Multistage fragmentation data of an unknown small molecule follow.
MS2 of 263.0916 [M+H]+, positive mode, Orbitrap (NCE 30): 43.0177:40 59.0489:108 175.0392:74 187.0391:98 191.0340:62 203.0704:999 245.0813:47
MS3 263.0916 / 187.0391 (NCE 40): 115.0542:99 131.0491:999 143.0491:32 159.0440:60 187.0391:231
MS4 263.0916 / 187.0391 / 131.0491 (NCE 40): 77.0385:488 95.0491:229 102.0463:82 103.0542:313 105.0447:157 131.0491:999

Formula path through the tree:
C14H15O5+, minus C3H8O2 gives C11H7O3+, minus C2O2 gives C9H7O+
{"formula": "C14H14O5", "np_class": "Shikimates and Phenylpropanoids > Coumarins", "smiles": "CC1(C)Oc2ccc3ccc(=O)oc3c2C(O)C1O", "name": "Khellactone"}
